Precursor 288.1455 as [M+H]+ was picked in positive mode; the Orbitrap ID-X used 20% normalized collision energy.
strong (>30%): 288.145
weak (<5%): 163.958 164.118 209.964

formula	C14H17N5O2
smiles	Cn1c(C(=O)N2CCN(c3ccncc3)CC2)c[nH]c1=O
